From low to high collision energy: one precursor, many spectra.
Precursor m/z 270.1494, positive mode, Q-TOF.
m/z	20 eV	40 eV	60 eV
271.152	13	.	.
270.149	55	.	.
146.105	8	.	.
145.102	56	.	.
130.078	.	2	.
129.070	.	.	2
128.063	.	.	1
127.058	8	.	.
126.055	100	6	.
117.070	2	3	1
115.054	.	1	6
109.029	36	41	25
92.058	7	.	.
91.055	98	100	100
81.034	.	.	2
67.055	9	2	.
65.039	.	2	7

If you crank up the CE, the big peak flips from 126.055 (C6H8NO2+) to 91.055 (C7H7+).
1. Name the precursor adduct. [M+H]+
2. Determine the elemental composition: C17H19NO2
3. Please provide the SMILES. Cc1ccoc1C(=O)NCC1(c2ccccc2)CCC1
4. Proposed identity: 3-methyl-N-[(1-phenylcyclobutyl)methyl]furan-2-carboxamide
